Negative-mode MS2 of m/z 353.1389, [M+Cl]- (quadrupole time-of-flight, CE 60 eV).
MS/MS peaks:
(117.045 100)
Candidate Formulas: C16H22N4O3 (+1.0 ppm), C12H26F3N2O2P (+3.5 ppm), C15H26O7 (+5.2 ppm), C9H19FN10O2 (+5.8 ppm); 24 CHNOPSFCl formulas within 10 ppm
Formula: C16H22N4O3
Precursor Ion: C16H22ClN4O3-
Fragments: 117.045 C7H5N2-
Smiles: Cc1ncc(C(=O)NCC2(CO)COCC(C)N2C)cc1C#N
